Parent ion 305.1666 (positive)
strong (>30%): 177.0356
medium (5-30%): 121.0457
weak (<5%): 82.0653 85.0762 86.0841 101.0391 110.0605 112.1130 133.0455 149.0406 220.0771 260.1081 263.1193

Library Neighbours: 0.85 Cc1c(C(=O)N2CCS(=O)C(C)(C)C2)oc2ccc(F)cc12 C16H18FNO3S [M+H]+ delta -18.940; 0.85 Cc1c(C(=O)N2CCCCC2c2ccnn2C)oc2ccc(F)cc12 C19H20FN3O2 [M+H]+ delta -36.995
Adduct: [M+H]+
Candidate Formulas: C17H21FN2O2 (+2.0 ppm), C15H26FO3P (-3.4 ppm), C12H22ClFN6 (+4.8 ppm), C11H23F3N2O4 (-5.5 ppm), C12H19F3N6 (-9.9 ppm); 23 CHNOPSFCl formulas within 10 ppm
Formula: C17H21FN2O2
Fragments: 263.1193 C14H16FN2O2+, 220.0771 C12H11FNO2+, 177.0356 C10H6FO2+, 121.0457 C8H6F+, 101.0391 C8H5+, 86.0841 C4H10N2+
Groups: amide; tertiary amine; benzene ring; pyrrolidine; furan; aryl fluoride
Smiles: CN(C)C1CN(C(=O)c2oc3c(F)cccc3c2C)CC1C
Name: 1-(7-fluoro-3-methyl-1-benzofuran-2-carbonyl)-N,N,4-trimethylpyrrolidin-3-amine
Instrument: Bruker timsTOF Pro 2
Collision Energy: 40 eV
Ccs: 176.5
